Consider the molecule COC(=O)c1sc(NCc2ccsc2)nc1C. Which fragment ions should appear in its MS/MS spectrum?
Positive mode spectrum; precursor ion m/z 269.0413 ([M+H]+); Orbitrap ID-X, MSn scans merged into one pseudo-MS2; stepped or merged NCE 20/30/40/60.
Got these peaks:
44.9794(19), 51.0229(3), 53.0385(16), 68.9792(2), 97.0105(100) C5H5S+, 185.0380(5) C7H9N2O2S+, 269.0417(23) C11H13N2O2S2+
